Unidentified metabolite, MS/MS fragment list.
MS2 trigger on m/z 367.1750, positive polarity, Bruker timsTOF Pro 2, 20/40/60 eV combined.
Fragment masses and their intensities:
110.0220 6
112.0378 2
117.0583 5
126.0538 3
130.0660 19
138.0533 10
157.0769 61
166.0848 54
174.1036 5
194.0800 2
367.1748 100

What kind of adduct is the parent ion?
[M+H]+
Give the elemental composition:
C18H21F3N4O
Write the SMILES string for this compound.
O=C(NCc1ccccc1-n1cccn1)C1CCCN(CC(F)(F)F)C1
